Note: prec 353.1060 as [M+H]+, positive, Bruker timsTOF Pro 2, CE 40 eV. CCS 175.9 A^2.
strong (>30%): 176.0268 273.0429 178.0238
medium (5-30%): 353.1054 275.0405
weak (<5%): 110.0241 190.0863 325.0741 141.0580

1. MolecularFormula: C20H17ClN2O2
2. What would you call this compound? 4-[(5-chloroquinolin-8-yl)methyl]-4-azatricyclo[5.2.2.0,2,6]undec-8-ene-3,5-dione
3. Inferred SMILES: C1(=O)C2C3C=CC(CC3)C2C(=O)N1Cc1ccc(Cl)c2cccnc12
